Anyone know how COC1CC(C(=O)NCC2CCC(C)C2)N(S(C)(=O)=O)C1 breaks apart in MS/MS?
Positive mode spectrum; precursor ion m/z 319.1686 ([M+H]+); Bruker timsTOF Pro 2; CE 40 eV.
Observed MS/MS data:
146.0277 100 C5H8NO2S+
178.0541 47 C6H12NO3S+
100.0769 33 C5H10NO+
68.0510 11 C4H6N+
95.0612 7 C5H7N2+
97.1023 5 C7H13+
99.0687 4 C5H9NO+
209.1660 3 C12H21N2O+
Ion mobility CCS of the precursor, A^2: 176.8
